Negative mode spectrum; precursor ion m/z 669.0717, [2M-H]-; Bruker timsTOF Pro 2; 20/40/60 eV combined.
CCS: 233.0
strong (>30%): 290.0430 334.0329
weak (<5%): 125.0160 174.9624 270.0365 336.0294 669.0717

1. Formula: C13H15ClFNO4S
2. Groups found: carboxylic acid; sulfonamide; benzene ring; piperidine; aryl fluoride; aryl chloride
3. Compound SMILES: CC1CCC(C(=O)O)CN1S(=O)(=O)c1cccc(Cl)c1F
4. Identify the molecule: 1-(3-chloro-2-fluorobenzenesulfonyl)-6-methylpiperidine-3-carboxylic acid
